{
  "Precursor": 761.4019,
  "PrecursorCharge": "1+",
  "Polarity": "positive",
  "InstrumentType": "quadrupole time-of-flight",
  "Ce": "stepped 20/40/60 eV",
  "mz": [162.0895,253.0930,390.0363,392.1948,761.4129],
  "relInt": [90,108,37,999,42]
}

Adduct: [2M+Na]+
Formula: C21H27N3O3
Groups: carboxylic acid, amide, benzene ring, piperidine, pyrazole
Smiles: Cc1cc(C)n(Cc2cccc(C(=O)N3CCCCC3CCC(=O)O)c2)n1
Name: 3-(1-{3-[(3,5-dimethyl-1H-pyrazol-1-yl)methyl]benzoyl}piperidin-2-yl)propanoic acid
